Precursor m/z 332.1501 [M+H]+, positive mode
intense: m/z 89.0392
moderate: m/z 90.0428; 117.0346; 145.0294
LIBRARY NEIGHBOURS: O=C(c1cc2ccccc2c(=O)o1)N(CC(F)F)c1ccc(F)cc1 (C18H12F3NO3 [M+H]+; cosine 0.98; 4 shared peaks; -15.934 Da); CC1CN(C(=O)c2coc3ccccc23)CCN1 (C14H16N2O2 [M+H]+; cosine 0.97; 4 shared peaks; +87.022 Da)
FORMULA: C18H21NO5
FRAGMENTS: 145.0294 C9H5O2+, 117.0346 C8H5O+
GROUPS: ester; amide; benzene ring
SMILES: CCCN(C(=O)c1cc2ccccc2c(=O)o1)C(C)C(=O)OCC
NAME: ethyl 2-[1-(1-oxo-1H-isochromen-3-yl)-N-propylformamido]propanoate
INSTRUMENT: Bruker timsTOF Pro 2
COLLISION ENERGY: 60 eV
CCS: 176.9
